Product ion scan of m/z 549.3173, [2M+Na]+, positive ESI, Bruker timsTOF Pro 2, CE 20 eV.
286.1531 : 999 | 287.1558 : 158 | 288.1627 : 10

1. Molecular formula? C14H21N3O2
2. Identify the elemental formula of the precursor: C28H42N6NaO4+
3. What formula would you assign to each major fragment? 286.1531 C14H21N3NaO2+
